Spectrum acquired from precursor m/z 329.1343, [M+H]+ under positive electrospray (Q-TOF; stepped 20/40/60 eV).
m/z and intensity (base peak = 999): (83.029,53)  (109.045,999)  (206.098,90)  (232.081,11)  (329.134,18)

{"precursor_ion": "C15H22FN2O3S+", "diagnostic_ions": "109.045 = fluorobenzyl", "formula": "C15H21FN2O3S", "rdbe": "6", "groups": "urea, benzene ring, aryl fluoride", "smiles": "CS(=O)(=O)CCNC(=O)N(Cc1ccccc1F)C1CCC1"}
